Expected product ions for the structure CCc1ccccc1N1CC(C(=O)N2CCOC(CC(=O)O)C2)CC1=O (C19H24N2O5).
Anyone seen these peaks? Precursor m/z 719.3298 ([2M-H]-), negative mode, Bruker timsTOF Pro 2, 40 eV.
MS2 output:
214.087 10
232.098 21
359.160 100
